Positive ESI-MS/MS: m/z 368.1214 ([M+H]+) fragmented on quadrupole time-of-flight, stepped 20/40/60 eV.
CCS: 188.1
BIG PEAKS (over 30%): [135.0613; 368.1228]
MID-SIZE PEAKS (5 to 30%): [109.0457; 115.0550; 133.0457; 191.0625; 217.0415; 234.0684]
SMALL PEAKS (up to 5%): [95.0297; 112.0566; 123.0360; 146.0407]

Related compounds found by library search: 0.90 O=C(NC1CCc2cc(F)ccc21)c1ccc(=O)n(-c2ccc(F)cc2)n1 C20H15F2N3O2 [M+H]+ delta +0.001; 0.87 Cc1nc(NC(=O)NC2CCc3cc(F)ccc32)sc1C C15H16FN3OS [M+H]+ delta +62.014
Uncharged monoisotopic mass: 367.1132
Formula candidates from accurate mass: C8H18F4N7O3P (-1.0 ppm), C20H15F2N3O2 (+2.4 ppm), C19H20ClF2NO2 (-2.6 ppm), C11H21ClF3N3O5 (+5.3 ppm), C14H20ClF2N3O4 (+8.4 ppm); 109 CHNOPSFCl formulas within 10 ppm
Formula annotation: C20H15F2N3O2
Enter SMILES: O=C(NC1CCc2ccc(F)cc21)c1ccc(=O)n(-c2ccccc2F)n1
